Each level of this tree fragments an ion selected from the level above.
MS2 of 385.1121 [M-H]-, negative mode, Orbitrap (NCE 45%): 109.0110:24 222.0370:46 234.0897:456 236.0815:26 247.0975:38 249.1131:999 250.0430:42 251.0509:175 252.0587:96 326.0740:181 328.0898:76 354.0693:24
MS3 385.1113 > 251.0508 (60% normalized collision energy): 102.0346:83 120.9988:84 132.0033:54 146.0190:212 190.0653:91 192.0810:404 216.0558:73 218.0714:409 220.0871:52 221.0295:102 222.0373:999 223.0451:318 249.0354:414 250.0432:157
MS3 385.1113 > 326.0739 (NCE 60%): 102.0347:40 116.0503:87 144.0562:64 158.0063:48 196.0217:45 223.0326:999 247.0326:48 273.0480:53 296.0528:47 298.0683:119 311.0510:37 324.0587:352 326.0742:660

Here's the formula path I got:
C22H17N4OS- -(C2H5NO)-> C20H12N3S-
What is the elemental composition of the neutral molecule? C22H18N4OS. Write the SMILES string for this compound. c1(C=Cc2ccccn2)n[nH]c2cc(Sc3ccccc3C(=O)NC)ccc12. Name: Axitinib.
